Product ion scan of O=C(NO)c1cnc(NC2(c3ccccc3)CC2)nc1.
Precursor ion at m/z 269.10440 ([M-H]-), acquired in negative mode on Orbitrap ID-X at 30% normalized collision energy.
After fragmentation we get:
<pre>
Mz = 41.99803 int = 3 ion = CNO-
Mz = 57.99292 int = 100 ion = CNO2-
Mz = 108.04364 int = 10 ion = C4H4N4-
Mz = 152.03360 int = 4 ion = C5H4N4O2-
Mz = 157.07669 int = 4
Mz = 269.10352 int = 33 ion = C14H13N4O2-
</pre>
